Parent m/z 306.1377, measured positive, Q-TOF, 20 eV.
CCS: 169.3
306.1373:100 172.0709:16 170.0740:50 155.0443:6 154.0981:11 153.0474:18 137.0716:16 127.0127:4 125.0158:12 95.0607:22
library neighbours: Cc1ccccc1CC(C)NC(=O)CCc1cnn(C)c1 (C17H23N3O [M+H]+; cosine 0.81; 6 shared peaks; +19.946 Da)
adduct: [M+H]+
formula: C16H20ClN3O
rdbe: 8
smiles: CC(Cc1ccccc1Cl)NC(=O)CCc1cnn(C)c1
name: N-[1-(2-chlorophenyl)propan-2-yl]-3-(1-methyl-1H-pyrazol-4-yl)propanamide
